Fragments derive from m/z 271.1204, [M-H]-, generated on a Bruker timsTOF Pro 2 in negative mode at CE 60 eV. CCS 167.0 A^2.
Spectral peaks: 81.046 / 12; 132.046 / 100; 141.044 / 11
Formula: C14H16N4O2
Precursor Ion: C14H15N4O2-
Smiles: n1ccc(C(=O)Nc2cc(C(=O)NC)ccc2C)n1C
